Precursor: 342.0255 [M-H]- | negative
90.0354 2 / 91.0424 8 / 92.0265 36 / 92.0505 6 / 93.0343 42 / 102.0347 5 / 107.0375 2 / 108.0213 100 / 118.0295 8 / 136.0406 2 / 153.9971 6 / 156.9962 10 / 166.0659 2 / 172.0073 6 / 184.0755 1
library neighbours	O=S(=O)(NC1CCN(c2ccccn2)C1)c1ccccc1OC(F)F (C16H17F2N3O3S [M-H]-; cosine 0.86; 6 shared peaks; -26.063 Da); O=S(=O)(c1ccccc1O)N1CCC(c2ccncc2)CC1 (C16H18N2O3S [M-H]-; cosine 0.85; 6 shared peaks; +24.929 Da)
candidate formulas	C14H11F2NO5S (+0.5 ppm), C7H17ClF2N3O4PS (-1.8 ppm), C13H13NO8S (-9.9 ppm); 105 CHNOPSFCl formulas within 10 ppm
formula	C14H11F2NO5S
fragments	172.0073 C6H6NO3S-, 156.9962 C6H5O3S-, 153.9971 C6H4NO2S-, 118.0295 C7H4NO-, 93.0343 C6H5O-, 92.0505 C6H6N-, 92.0265 C6H4O-, 91.0424 C6H5N-
smiles	O=C(O)c1cccc(NS(=O)(=O)c2ccccc2OC(F)F)c1
name	3-[2-(difluoromethoxy)benzenesulfonamido]benzoic acid
instrument	Bruker timsTOF Pro 2
collision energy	60 eV
ccs	166.6
